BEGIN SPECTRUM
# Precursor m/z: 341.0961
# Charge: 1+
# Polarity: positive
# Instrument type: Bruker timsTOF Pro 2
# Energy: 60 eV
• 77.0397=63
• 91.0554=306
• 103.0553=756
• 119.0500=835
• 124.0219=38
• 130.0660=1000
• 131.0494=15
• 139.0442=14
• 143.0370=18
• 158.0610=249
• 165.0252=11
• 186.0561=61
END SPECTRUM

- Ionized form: [M+H]+
- Which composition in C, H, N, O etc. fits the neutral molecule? C18H16N2O3S
- Enter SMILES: c1(S(C)=O)ccc(NC(=O)c2ncoc2-c2ccc(C)cc2)cc1
